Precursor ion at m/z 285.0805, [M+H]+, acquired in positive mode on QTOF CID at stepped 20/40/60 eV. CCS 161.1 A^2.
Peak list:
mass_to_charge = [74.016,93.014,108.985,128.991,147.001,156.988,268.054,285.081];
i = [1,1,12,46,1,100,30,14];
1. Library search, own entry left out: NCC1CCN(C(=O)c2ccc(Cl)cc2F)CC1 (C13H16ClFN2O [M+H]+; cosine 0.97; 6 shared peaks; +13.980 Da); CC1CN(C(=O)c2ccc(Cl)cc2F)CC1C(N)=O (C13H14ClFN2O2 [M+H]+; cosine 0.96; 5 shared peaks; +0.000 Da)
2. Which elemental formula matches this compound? C13H14ClFN2O2
3. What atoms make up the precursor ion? C13H15ClFN2O2+
4. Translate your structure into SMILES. CC1CN(C(=O)c2ccc(Cl)c(F)c2)CC1C(N)=O
